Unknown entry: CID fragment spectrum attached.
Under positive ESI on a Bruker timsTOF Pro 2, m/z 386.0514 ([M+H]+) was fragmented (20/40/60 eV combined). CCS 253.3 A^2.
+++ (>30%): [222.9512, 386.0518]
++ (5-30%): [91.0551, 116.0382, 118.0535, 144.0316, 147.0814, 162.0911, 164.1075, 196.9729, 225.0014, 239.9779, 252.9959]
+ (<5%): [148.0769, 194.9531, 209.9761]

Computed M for [M+H]+: 386.0514 - 1.0073 = 385.0441
Elemental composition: C18H16BrN3O2, +4.0 ppm, RDBE 12.
Explaining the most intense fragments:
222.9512 C8H4BrN2O+, loss of C10H13NO
196.9729 C7H6BrN2+, loss of C11H11NO2
164.1075 C10H14NO+, loss of C8H3BrN2O
144.0316 C8H4N2O+, loss of C10H13BrNO
118.0535 C7H6N2+, loss of C11H11BrNO2
116.0382 C7H4N2+, loss of C11H13BrNO2
91.0551 C7H7+, loss of C11H10BrN3O2
Best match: COc1ccc(C2(NC(=O)c3c[nH]c4ncc(Br)cc34)CC2)cc1 [C18H16BrN3O2]
